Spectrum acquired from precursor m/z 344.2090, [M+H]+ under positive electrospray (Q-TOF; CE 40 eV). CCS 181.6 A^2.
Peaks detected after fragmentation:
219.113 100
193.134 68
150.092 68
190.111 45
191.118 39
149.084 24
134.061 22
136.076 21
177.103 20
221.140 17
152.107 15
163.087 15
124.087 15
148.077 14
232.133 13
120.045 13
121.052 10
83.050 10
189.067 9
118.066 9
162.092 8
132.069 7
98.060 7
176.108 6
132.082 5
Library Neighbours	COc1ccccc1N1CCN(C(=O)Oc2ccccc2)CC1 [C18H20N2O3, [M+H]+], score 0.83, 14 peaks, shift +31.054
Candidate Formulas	C15H26FN5O3 (-0.7 ppm), C18H25N5O2 (+2.6 ppm), C12H27F2N5O4 (-4.0 ppm), C13H26ClN9 (+5.1 ppm); 28 CHNOPSFCl formulas within 10 ppm
Formula	C18H25N5O2
Fragments	219.113 C12H15N2O2+, 193.134 C11H17N2O+, 191.118 C11H15N2O+, 190.111 C9H12N5+, 150.092 C9H12NO+
Groups	amide; methoxy; aniline nitrogen; benzene ring; piperazine
Smiles	COc1ccccc1N1CCN(C(=O)C(C(C)C)n2cncn2)CC1
